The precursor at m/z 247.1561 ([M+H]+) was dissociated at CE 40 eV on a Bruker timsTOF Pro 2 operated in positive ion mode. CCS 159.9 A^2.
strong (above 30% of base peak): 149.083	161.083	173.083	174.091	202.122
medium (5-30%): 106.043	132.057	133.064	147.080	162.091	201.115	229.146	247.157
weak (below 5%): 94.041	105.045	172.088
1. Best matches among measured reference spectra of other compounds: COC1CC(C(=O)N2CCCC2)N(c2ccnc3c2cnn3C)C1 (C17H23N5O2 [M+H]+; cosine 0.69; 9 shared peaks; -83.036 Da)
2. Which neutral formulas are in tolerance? C10H19FN4O2 (-1.5 ppm), C13H18N4O (+3.1 ppm), C12H23ClN2O (-4.3 ppm); 7 CHNOPSFCl formulas within 10 ppm
3. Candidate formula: C13H18N4O
4. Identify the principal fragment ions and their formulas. 201.115 C11H13N4+; 173.083 C9H9N4+; 161.083 C8H9N4+; 149.083 C7H9N4+; 132.057 C7H6N3+
5. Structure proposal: CCc1nc(C#N)cc(N2CCCC2C(C)O)n1
